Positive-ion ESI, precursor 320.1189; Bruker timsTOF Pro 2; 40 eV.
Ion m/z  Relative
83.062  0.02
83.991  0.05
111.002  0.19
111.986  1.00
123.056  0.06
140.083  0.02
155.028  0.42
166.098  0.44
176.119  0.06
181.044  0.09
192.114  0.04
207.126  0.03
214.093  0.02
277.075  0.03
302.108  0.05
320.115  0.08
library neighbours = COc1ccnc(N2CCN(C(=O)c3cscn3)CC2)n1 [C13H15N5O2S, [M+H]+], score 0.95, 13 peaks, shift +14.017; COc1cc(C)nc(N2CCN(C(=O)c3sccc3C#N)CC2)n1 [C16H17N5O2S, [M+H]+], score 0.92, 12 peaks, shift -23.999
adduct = [M+H]+
formula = C14H17N5O2S
fragments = 166.098 C8H12N3O+, 155.028 C6H7N2OS+, 111.986 C4H2NOS+
smiles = COc1cc(C)nc(N2CCN(C(=O)c3cscn3)CC2)n1
name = 4-methoxy-6-methyl-2-[4-(1,3-thiazole-4-carbonyl)piperazin-1-yl]pyrimidine
